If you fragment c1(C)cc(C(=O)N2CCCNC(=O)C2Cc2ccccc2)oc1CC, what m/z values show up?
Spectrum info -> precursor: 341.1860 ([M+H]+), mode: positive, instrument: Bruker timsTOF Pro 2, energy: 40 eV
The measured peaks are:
30-100%:
137.0601 [C8H9O2+] 194.1183 [C11H16NO2+]
5-30%:
105.0704 [C8H9+]
0-5%:
134.0969 [C9H12N+] 160.1123 [C11H14N+] 203.1190 [C12H15N2O+]
CCS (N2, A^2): 179.7
